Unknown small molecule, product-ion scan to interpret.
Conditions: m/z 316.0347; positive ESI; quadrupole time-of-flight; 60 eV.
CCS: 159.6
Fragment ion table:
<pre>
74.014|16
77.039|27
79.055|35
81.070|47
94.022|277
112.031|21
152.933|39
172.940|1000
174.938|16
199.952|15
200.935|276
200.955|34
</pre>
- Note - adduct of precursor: [M+H]+
- Based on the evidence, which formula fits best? C13H15BrFNO2
- Annotated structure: c1c(F)ccc(Br)c1C(=O)NC1CC(O)C1(C)C
